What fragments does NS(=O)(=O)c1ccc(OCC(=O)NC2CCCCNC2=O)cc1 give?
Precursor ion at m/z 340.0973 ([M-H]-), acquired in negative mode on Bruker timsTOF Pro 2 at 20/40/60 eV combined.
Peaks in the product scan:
340.098 39 C14H18N3O5S-
282.093 5 C12H16N3O3S-
172.008 100 C6H6NO3S-
107.038 4 C6H5NO-
93.035 26 C6H5O-
77.967 24 NO2S-
Ion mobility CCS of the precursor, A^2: 171.4
